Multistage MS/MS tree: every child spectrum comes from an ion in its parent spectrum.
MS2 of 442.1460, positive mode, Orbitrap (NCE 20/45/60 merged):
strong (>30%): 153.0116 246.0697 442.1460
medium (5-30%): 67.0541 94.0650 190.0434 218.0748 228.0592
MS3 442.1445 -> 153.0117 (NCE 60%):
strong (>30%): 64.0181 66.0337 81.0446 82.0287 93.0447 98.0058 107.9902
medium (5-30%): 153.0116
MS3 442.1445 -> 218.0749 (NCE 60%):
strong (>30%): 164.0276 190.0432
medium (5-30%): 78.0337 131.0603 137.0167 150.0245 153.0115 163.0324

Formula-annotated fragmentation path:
C22H25ClN5OS+ -(C11H13ClN2O)-> C11H12N3S+
Q: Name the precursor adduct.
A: [M+H]+
Q: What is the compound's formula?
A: C22H24ClN5OS
Q: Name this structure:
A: 1-(3-CHLOROPHENYL)-4-(1-{[1,3]THIAZOLO[5,4-B]PYRIDIN-2-YL}PIPERIDINE-3-CARBONYL)PIPERAZINE
Q: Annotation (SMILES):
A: O=C(C1CCCN(c2nc3cccnc3s2)C1)N1CCN(c2cccc(Cl)c2)CC1
